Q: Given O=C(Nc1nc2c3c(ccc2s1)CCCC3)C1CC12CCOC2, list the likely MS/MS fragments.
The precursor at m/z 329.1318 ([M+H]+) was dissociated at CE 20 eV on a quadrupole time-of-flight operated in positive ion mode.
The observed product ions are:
- > 30 %: 311.122 [C18H19N2OS+], 329.133 [C18H21N2O2S+]
- 5–30 %: 81.071 [C6H9+], 107.050 [C7H7O+], 125.060 [C7H9O2+], 178.069, 204.048, 232.080, 238.123, 241.147, 243.059 [C13H11N2OS+], 253.147, 259.091 [C14H15N2OS+], 284.112 [C17H18NOS+], 299.123 [C17H19N2OS+], 302.122
